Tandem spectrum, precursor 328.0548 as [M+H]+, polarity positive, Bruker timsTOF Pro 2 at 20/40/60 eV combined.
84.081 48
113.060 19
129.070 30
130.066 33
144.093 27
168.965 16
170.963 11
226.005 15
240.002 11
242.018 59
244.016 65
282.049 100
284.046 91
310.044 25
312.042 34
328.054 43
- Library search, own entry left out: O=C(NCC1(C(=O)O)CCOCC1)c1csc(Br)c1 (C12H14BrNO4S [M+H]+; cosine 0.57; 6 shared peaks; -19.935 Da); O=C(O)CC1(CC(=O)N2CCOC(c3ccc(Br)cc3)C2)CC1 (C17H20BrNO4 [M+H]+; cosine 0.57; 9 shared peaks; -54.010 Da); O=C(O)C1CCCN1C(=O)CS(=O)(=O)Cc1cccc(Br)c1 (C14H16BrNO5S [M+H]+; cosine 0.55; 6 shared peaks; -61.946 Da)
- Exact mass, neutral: 327.0470
- Candidate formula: C14H18BrNO3
- Give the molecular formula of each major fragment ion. 310.044 C14H17BrNO2+; 282.049 C13H17BrNO+; 242.018 C10H13BrNO+; 168.965 C7H6Br+; 130.066 C9H8N+; 129.070 C10H9+; 113.060 C6H9O2+; 84.081 C5H10N+
- What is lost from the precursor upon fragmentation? H2O (water) to 310.044
- SMILES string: CC(C)(O)C(=O)N1CCOC(c2ccccc2Br)C1
- What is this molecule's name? 1-[2-(2-bromophenyl)morpholin-4-yl]-2-hydroxy-2-methylpropan-1-one
